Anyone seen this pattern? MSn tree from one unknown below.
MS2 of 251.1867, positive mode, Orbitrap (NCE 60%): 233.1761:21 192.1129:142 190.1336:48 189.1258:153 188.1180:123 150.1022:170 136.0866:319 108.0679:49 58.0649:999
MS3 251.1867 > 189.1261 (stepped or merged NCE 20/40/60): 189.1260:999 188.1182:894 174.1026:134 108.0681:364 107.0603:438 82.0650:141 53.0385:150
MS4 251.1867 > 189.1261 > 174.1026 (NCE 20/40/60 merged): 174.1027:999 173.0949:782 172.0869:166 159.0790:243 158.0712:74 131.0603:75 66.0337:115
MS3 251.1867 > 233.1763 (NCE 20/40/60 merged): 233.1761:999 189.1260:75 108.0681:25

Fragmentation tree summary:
C13H23N4O+ -(C2H8NO)-> C11H15N3+ -(CH3)-> C10H12N3+
C13H23N4O+ -(H2O)-> C13H21N4+
Adduct: [M+H]+
Formula: C13H22N4O
Smiles: CCc1cc(N2CCC(O)(CN(C)C)C2)ncn1
